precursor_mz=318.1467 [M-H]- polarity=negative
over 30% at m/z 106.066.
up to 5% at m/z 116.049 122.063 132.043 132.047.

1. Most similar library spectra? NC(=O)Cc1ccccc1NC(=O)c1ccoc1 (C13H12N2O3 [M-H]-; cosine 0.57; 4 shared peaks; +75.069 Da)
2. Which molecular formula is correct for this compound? C16H21N3O4
3. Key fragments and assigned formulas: 106.066 C7H8N-
4. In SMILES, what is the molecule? O=C(Cc1cnccc1C)NC1CCCCN(CC(=O)O)C1=O
5. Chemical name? 2-{3-[2-(4-methylpyridin-3-yl)acetamido]-2-oxoazepan-1-yl}acetic acid
6. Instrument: Bruker timsTOF Pro 2
7. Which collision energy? 60 eV
8. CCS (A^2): 174.8
